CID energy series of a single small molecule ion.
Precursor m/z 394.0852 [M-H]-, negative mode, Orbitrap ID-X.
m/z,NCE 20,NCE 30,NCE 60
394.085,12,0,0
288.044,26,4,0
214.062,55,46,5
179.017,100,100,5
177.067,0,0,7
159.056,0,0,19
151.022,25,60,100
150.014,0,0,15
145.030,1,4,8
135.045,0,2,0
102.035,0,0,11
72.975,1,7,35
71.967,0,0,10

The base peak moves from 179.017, C9H7O2S-, at the lowest energy to 151.022, C8H7OS-, at the highest.
What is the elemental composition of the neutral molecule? C20H17N3O4S. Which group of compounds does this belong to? Benzodiazines. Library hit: Balaglitazone. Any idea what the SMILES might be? Cn1c(COc2ccc(CC3SC(=O)NC3=O)cc2)nc2ccccc2c1=O.
